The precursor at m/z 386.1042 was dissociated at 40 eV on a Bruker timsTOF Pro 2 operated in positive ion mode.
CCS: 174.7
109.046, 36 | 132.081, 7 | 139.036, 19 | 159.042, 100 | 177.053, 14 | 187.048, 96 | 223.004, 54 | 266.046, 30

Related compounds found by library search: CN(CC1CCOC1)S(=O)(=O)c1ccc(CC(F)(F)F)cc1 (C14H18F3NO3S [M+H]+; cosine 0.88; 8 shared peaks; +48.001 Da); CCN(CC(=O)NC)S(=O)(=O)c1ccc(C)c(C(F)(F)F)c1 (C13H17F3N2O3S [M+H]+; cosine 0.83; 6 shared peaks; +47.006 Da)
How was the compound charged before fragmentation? [M+H]+
What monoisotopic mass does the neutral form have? 385.0959
Which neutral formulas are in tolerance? C18H18F3NO3S (+2.5 ppm), C10H17F2N7O5S (-2.8 ppm), C20H19NO5S (-3.8 ppm); 146 CHNOPSFCl formulas within 10 ppm
Neutral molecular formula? C18H18F3NO3S
Fragment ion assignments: 266.046 C10H11F3NO2S+; 223.004 C8H6F3O2S+; 159.042 C8H6F3+; 132.081 C9H10N+
Compound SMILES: O=S(=O)(c1ccc(CC(F)(F)F)cc1)N1CCOCC1c1ccccc1
